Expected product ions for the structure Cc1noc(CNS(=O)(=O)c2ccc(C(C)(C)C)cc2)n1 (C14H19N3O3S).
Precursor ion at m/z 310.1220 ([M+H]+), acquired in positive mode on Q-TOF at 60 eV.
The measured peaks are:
(65.039,2)|(77.039,35)|(79.054,24)|(91.055,100)|(93.070,6)|(103.055,21)|(105.070,73)|(115.055,24)|(117.071,36)|(118.077,21)|(131.086,7)|(133.102,4)
